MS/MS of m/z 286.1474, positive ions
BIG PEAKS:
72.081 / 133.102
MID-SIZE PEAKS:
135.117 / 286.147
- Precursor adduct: [M+H]+
- MolecularFormula: C14H23NO3S
- Annotated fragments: 135.117 C10H15+, 133.102 C10H13+, 72.081 C4H10N+
- Report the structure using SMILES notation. CCC(CO)NS(=O)(=O)c1c(C)c(C)cc(C)c1C
- Instrument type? Bruker timsTOF Pro 2
- Which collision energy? 20 eV
- Collision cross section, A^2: 169.2
